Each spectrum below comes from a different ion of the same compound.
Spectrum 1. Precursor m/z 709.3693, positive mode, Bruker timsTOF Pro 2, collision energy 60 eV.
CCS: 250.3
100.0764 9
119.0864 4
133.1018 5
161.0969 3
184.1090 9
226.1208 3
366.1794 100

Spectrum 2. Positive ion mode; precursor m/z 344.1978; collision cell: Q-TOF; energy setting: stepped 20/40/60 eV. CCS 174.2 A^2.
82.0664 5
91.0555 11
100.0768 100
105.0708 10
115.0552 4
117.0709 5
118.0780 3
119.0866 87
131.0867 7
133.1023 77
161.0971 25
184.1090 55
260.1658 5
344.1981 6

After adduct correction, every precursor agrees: 343.1900 from 709.3693 as [2M+Na]+, 343.1905 from 344.1978 as [M+H]+.
1. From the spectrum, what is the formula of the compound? C19H25N3O3
2. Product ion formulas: from the [M+H]+ precursor, 184.1090 C8H14N3O2+; 161.0971 C11H13O+; 133.1023 C10H13+; 119.0866 C9H11+; 100.0768 C5H10NO+
3. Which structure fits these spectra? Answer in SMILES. n1c(C)noc1C1C(C)OCCN1C(=O)CCc1cc(C)cc(C)c1
